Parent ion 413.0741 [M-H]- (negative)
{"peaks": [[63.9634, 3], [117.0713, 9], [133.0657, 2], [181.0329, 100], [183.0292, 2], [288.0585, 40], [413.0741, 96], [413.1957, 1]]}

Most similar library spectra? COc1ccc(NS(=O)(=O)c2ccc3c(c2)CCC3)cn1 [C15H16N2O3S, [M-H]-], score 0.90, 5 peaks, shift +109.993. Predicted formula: C21H19ClN2O3S. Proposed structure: c1(Cl)ccccc1Cn1cc(NS(=O)(=O)c2ccc3c(c2)CCC3)ccc1=O. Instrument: Bruker timsTOF Pro 2. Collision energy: stepped 20/40/60 eV. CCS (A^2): 194.6.
